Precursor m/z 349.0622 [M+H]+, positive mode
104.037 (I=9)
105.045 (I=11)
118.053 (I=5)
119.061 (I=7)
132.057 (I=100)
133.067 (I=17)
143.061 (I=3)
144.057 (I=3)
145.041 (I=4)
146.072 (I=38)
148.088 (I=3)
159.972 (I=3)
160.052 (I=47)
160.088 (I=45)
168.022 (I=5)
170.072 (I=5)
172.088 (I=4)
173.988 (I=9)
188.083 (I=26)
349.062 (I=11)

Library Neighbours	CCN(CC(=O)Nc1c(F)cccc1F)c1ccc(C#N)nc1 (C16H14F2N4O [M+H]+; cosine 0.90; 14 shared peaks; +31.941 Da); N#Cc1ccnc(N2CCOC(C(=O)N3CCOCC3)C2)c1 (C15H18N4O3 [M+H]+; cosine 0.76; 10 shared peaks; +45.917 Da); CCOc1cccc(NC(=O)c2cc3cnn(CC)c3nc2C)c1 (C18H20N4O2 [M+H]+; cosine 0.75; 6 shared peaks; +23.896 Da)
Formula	C16H14Cl2N4O
Precursor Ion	C16H15Cl2N4O+
Fragments	188.083 C10H10N3O+; 173.988 C7H6Cl2N+; 170.072 C10H8N3+; 168.022 C8H7ClNO+; 145.041 C8H5N2O+; 119.061 C7H7N2+; 105.045 C6H5N2+; 104.037 C6H4N2+
Rdbe	11
Groups	amide, nitrile, benzene ring, pyridine, aryl chloride
Smiles	c1ccc(Cl)c(NC(=O)CN(CC)c2ccc(C#N)nc2)c1Cl
Instrument	Bruker timsTOF Pro 2
Collision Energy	40 eV
Ccs	181.1
